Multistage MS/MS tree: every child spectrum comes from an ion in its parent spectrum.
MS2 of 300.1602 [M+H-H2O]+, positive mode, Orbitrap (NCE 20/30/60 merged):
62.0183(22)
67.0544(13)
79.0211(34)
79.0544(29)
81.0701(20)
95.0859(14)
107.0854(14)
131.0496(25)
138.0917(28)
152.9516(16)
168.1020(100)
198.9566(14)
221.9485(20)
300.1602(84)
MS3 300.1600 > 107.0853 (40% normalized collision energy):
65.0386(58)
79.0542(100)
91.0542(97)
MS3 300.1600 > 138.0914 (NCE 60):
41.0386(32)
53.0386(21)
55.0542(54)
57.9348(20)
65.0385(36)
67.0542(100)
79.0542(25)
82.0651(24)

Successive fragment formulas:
C18H22NO3+ -(C10H11NO3)-> C8H11+
C18H22NO3+ -(C10H10O2)-> C8H12NO+
Write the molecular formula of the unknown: C18H23NO4. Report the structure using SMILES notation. O=C(O)C(CC(=O)N1CCC2(CCOCC2)C1)c1ccccc1.
